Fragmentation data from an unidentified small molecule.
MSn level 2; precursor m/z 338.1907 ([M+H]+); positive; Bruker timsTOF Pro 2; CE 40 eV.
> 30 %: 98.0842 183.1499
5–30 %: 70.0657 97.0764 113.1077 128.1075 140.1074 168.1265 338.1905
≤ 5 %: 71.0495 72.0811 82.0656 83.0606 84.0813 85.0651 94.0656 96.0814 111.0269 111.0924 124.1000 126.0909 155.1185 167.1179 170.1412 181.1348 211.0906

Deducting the [M+H]+ adduct from the precursor gives 338.1907 - 1.0073 = 337.1834 Da.
Mass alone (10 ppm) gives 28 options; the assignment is C17H27N3O2S, error +3.0 ppm, RDBE 6.
Diagnostic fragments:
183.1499 C10H19N2O+, loss of C7H9NOS
168.1265 C9H16N2O+, loss of C8H12NOS
140.1074 C8H14NO+, loss of C9H14N2OS
128.1075 C7H14NO+, loss of C10H14N2OS
113.1077 C6H13N2+, loss of C11H15NO2S
98.0842 C5H10N2+, loss of C12H18NO2S
97.0764 C5H9N2+, loss of C12H19NO2S
85.0651 C5H9O+, loss of C12H19N3OS
70.0657 C4H8N+, loss of C13H20N2O2S
Match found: C17H27N3O2S / O=C(CN1CCN(CC2CCCO2)CC1)NCCc1ccsc1
